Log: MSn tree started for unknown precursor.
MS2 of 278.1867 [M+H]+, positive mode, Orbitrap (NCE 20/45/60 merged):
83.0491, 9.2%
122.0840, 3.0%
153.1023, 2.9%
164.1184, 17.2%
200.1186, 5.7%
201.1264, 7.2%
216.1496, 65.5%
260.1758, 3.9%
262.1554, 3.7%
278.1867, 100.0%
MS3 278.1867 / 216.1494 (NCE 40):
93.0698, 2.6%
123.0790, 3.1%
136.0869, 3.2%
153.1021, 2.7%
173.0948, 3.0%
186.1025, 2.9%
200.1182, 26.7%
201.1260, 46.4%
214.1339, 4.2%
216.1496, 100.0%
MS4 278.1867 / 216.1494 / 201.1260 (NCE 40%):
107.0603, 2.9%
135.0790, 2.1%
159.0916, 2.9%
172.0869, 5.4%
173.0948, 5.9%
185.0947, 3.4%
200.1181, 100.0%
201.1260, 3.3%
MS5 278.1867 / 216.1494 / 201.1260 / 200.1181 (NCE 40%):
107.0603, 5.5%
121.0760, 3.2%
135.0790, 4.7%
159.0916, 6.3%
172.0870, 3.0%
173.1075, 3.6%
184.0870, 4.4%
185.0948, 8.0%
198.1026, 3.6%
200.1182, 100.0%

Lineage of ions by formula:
C15H24N3O2+, minus C2H6O2 gives C13H18N3+, minus CH3 gives C12H15N3+, minus H gives C12H14N3+
{"formula": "C15H23N3O2", "smiles": "Cc1cc(C(C)C)nc(N2CCC(CC(=O)O)CC2)n1"}
